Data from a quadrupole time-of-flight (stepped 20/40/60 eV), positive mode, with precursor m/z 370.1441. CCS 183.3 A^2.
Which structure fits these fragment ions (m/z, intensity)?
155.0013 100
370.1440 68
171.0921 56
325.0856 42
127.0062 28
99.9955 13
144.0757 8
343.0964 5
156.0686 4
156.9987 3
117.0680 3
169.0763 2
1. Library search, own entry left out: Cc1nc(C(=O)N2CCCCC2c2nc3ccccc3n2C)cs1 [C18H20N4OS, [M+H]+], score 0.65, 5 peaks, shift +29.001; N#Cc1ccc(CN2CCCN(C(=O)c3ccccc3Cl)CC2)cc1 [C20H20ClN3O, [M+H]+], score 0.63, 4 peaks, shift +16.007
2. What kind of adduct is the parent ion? [M+H]+
3. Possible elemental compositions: C13H25Cl2F4N3 (+1.8 ppm), C19H20ClN5O (+3.2 ppm), C10H21F5N5O2P (+4.1 ppm), C13H21F2N3O7 (+5.6 ppm), C17H24FN3OS2 (+6.3 ppm); 84 CHNOPSFCl formulas within 10 ppm
4. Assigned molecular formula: C19H20ClN5O
5. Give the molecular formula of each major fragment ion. 325.0856 C17H14ClN4O+, 171.0921 C11H11N2+, 156.0686 C10H8N2+, 155.0013 C6H4ClN2O+, 127.0062 C5H4ClN2+
6. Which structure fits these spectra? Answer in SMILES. CC(Nc1ncc(C(=O)N(C)C)cc1Cl)c1cccc(-n2ccnc2)c1
